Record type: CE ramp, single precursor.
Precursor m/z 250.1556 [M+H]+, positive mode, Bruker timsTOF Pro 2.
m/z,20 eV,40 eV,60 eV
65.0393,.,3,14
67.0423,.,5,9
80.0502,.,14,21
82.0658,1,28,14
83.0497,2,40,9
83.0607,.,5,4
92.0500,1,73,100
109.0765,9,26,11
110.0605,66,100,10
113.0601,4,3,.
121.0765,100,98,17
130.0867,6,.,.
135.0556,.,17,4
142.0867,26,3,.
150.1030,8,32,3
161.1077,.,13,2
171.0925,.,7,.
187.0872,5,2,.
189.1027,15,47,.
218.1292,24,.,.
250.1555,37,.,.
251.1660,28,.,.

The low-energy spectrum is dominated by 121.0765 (C7H9N2+), the high-energy spectrum by 92.0500 (C6H6N+).
{"fragments": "218.1292 C12H16N3O+, 189.1027 C11H13N2O+, 161.1077 C10H13N2+, 150.1030 C8H12N3+, 142.0867 C7H12NO2+, 135.0556 C7H7N2O+, 121.0765 C7H9N2+, 110.0605 C6H8NO+", "formula": "C13H19N3O2", "smiles": "COCC1(C(=O)Nc2cccc(C)n2)CCNC1"}
